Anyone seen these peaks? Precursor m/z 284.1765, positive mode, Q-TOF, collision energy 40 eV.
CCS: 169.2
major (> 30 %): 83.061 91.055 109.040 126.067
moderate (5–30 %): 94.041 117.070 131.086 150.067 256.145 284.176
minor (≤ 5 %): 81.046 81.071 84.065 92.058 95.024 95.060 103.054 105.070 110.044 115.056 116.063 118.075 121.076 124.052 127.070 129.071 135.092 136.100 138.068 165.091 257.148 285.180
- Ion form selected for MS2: [M+H]+
- Exact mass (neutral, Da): 283.1685
- Precursor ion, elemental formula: C17H22N3O+
- Label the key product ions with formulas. 256.145 C15H18N3O+; 150.067 C7H8N3O+; 131.086 C10H11+; 126.067 C5H8N3O+; 117.070 C9H9+; 109.040 C5H5N2O+; 91.055 C7H7+; 83.061 C4H7N2+
- Which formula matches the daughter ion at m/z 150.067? C7H8N3O+
- Which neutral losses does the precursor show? C2H4 (ethylene) to 256.145
- Can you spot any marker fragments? 91.055 = benzyl/tropylium
- Chemical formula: C17H21N3O
- What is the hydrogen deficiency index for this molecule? 9
- Functional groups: amide; benzene ring; pyrazole
- Elucidated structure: Cn1nccc1C(=O)NCC1(Cc2ccccc2)CCC1
